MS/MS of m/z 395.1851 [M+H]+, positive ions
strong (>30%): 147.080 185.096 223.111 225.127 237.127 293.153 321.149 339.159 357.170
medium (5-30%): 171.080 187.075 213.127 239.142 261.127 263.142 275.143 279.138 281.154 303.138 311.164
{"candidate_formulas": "C18H32Cl2N2O3 (-3.0 ppm), C21H27FO6 (-3.4 ppm), C14H27ClF4N4O2 (+5.0 ppm); 50 CHNOPSFCl formulas within 5 ppm", "formula": "C21H27FO6", "fragments": "357.170 C21H25O5+; 237.127 C17H17O+; 225.127 C16H17O+", "class": "Lipids and lipid-like molecules > Steroids and steroid derivatives > Hydroxysteroids", "groups": "ketone, alcohol, steroid-type tetracycle", "name": "triamcinolone", "smiles": "CC12C=CC(=O)C=C1CCC1C3CC(O)C(O)(C(=O)CO)C3(C)CC(O)C12F", "instrument": "Orbitrap ID-X", "collision_energy": "20% (normalized)"}
